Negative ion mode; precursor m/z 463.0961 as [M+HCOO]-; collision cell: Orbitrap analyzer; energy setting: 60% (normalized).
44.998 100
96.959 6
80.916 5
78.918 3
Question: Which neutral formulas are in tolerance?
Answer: C18H19ClN6O2S (+0.1 ppm), C20H16F2N2O6 (+0.6 ppm), C15H19F5N2O4S (-1.6 ppm), C12H21Cl2F5N4O2 (+4.1 ppm); 134 CHNOPSFCl formulas within 5 ppm
Question: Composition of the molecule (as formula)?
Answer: C18H19ClN6O2S
Question: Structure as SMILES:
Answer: O=S(=O)(c1cccc(Cl)c1)N1CCN(c2cnn3c(C4CC4)nnc3c2)CC1
Question: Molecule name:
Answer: 1-(3-CHLOROBENZENESULFONYL)-4-{3-CYCLOPROPYL-[1,2,4]TRIAZOLO[4,3-B]PYRIDAZIN-7-YL}PIPERAZINE
